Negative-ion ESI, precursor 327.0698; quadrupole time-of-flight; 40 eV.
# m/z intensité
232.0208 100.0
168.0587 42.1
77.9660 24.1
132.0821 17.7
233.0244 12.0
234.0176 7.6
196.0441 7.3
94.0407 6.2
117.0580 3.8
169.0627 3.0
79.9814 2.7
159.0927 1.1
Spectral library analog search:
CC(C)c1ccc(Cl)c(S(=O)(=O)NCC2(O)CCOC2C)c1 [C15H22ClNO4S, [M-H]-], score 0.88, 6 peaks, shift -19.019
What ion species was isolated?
[M-H]-
What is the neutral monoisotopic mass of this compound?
328.0761
Empirical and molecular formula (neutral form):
C13H17ClN4O2S
Formula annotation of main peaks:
232.0208 C9H11ClNO2S-; 196.0441 C9H10NO2S-; 94.0407 C4H4N3-; 77.9660 NO2S-
Structure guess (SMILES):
CC(C)c1ccc(Cl)c(S(=O)(=O)NC(C)c2nc[nH]n2)c1
Name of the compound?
2-chloro-5-(propan-2-yl)-N-[1-(1H-1,2,4-triazol-3-yl)ethyl]benzene-1-sulfonamide
